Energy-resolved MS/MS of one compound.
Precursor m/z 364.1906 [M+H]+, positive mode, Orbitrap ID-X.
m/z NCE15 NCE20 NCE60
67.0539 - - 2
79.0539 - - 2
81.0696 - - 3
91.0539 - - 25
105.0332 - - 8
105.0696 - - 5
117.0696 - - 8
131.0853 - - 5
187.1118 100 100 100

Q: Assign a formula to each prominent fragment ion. 187.1118 C13H15O+; 91.0539 C7H7+
What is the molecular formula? C23H25NO3
Connectivity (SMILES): Cc1ccc2c(c1)C(O)(CC(=O)c1ccc(C3CCCCC3)cc1)C(=O)N2
